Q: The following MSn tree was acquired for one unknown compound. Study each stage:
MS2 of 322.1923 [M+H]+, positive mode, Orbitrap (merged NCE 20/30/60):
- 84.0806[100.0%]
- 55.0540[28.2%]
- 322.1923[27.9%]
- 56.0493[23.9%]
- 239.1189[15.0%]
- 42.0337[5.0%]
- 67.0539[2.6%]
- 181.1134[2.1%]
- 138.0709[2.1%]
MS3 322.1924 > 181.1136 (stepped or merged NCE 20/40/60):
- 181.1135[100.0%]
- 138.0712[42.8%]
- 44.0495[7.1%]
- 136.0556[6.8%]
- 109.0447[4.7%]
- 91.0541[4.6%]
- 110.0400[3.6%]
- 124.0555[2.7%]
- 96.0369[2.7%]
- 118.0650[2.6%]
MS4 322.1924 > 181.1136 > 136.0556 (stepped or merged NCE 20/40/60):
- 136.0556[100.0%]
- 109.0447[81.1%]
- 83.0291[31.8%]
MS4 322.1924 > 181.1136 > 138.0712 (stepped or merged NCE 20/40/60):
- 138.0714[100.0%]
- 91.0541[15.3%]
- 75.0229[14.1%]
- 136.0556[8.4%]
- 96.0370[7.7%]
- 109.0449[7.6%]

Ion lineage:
C17H25FN3O2+ -(C7H11NO2)-> C10H14FN2+ -(C2H7N)-> C8H7FN+
C17H25FN3O2+ -(C7H11NO2)-> C10H14FN2+ -(C2H5N)-> C8H9FN+
Best-fit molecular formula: C17H24FN3O2
Assigned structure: O=C(COC1CCNCC1)N1CCN(c2ccc(F)cc2)CC1
